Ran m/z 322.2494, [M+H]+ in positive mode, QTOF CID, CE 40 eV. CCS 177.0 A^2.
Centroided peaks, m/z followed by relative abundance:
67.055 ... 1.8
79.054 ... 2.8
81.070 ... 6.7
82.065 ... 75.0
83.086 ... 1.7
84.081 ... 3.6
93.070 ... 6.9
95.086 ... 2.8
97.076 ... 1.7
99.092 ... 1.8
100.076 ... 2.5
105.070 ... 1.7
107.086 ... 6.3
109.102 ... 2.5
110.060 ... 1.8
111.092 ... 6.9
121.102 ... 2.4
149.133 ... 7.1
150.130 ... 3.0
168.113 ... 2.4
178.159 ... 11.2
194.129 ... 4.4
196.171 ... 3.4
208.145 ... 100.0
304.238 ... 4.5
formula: C18H31N3O2
groups: amide; alcohol; tertiary amine; nitrile; pyrrolidine
smiles: CCN(CCC#N)C(=O)CN1CCCC1C1CCCCC1(C)O
name: N-(2-cyanoethyl)-N-ethyl-2-[2-(2-hydroxy-2-methylcyclohexyl)pyrrolidin-1-yl]acetamide
